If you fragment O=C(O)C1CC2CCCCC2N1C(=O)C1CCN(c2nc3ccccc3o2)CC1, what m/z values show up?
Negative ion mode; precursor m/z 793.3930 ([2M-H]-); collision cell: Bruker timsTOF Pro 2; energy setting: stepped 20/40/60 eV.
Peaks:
#mz	int	Ion
168.1031	136	C9H14NO2-
352.2031	58	C21H26N3O2-
396.1923	1000	C22H26N3O4-
CCS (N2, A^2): 286.8
